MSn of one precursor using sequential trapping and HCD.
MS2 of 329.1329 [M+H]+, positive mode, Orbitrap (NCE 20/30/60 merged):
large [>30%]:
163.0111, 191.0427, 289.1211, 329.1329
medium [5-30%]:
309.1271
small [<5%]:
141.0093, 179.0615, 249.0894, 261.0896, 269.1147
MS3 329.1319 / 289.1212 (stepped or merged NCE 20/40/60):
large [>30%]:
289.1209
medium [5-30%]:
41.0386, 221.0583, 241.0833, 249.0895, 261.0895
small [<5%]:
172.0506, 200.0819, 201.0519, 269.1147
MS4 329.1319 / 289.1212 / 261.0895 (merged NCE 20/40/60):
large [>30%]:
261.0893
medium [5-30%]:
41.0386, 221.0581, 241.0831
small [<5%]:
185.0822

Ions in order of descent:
C13H16F3N6O+, minus F2H2 gives C13H14FN6O+, minus C2H4 gives C11H10FN6O+
{"formula": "C13H15F3N6O", "smiles": "CCn1cc(C(=O)Nc2nnc(C)n2C2CC2)c(C(F)(F)F)n1"}
